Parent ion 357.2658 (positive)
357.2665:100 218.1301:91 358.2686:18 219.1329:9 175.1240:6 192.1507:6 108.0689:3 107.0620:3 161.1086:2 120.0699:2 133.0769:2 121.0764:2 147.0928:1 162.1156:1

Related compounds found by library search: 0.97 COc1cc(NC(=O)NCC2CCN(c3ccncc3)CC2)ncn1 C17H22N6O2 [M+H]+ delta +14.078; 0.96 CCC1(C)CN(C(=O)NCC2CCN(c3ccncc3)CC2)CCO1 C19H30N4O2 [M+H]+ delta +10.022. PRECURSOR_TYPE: [M+H]+. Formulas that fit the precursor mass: C13H34ClFN8 (+1.8 ppm), C21H32N4O (+2.6 ppm), C20H37ClN2O (-2.6 ppm), C20H36O5 (+6.3 ppm); 14 CHNOPSFCl formulas within 10 ppm. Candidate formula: C21H32N4O. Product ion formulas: 218.1301 C12H16N3O+, 192.1507 C11H18N3+, 175.1240 C11H15N2+. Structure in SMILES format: O=C(NCC1CCN(c2ccncc2)CC1)NC1CC1C1CCCCC1. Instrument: Bruker timsTOF Pro 2. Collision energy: 20/40/60 eV combined. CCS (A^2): 200.7.
